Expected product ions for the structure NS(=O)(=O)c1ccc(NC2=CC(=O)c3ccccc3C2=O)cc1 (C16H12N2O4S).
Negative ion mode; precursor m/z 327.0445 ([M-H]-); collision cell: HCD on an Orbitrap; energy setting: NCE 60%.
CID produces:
big peaks (>30%): [145.0291]
mid-size peaks (5-30%): [246.0554 247.0633 248.0711]
small peaks (<5%): [77.9651 218.0606 219.0687 220.0763 251.0583 262.0501]
